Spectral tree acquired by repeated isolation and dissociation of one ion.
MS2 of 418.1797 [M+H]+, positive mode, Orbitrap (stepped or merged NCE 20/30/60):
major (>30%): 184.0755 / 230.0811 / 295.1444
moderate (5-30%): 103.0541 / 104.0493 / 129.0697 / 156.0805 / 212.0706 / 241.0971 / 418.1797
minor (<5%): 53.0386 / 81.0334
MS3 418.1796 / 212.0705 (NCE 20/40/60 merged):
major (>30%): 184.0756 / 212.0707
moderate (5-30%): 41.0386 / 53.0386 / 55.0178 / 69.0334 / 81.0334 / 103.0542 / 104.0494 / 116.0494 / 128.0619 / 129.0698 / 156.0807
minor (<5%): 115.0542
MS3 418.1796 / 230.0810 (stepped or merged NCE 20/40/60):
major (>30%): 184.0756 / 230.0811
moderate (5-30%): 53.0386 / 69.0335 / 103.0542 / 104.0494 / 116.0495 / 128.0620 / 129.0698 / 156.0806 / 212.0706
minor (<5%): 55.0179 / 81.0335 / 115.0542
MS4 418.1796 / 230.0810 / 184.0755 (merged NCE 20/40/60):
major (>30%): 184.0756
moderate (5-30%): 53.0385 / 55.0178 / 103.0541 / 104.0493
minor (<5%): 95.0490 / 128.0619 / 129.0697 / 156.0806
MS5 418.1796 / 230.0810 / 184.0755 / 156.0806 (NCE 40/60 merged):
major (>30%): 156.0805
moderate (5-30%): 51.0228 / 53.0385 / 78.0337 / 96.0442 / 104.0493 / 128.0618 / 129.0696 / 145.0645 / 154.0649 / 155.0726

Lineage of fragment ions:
C21H28N3O4S+, minus C8H18N2O2S gives C13H10NO2+
What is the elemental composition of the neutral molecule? C21H27N3O4S. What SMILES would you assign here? N(C)(C1CCN(C(=O)c2nc(-c3ccccc3)oc2C2CC2)CC1)S(=O)(=O)CC.
